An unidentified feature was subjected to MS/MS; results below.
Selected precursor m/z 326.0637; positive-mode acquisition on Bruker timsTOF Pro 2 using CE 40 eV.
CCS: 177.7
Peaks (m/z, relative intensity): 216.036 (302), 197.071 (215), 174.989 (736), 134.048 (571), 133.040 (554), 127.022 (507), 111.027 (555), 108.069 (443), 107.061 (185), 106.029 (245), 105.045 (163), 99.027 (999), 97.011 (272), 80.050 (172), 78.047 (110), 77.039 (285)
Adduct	[M+H]+
Neutral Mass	325.0555
Precursor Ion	C13H16N3O3S2+
Fragments	174.989 C6H7O2S2+; 134.048 C7H6N2O+; 133.040 C7H5N2O+; 111.027 C6H7S+; 108.069 C6H8N2+; 99.027 C5H7S+; 97.011 C5H5S+; 77.039 C6H5+
Diagnostic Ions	77.039 = phenyl
Formula	C13H15N3O3S2
Rdbe	8
Groups	aniline nitrogen, sulfonamide, urea, benzene ring, thiophene
Smiles	s1c(CC)ccc1S(=O)(=O)Nc1cccc(NC(N)=O)c1
